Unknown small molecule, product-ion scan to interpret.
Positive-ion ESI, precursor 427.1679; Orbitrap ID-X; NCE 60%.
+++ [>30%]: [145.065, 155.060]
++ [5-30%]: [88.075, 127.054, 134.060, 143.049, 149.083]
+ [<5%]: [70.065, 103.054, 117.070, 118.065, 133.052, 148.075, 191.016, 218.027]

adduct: [M+H]+
formula: C23H26N2O4S
smiles: COc1cccc(C(CNS(=O)(=O)c2cccc3ccccc23)N2CCOCC2)c1
